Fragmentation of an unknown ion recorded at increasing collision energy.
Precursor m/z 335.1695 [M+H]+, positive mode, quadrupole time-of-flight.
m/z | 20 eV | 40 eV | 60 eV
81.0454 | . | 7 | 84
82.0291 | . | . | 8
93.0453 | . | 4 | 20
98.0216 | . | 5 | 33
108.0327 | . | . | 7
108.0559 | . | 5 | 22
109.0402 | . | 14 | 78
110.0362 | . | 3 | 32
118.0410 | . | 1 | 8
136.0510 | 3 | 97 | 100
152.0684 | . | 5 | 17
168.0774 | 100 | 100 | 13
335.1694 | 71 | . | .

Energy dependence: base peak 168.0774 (C7H10N3O2+) at low CE -> 136.0510 (C6H6N3O+) at high CE.
Identify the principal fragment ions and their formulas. 168.0774 C7H10N3O2+; 152.0684 C6H9F3N+; 136.0510 C6H6N3O+; 109.0402 C5H5N2O+; 108.0559 C5H6N3+; 98.0216 C2H3F3N+. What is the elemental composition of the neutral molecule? C14H21F3N4O2. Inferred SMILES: COCCn1cc(NC(=O)N2CCC(C)CC2C(F)(F)F)cn1.
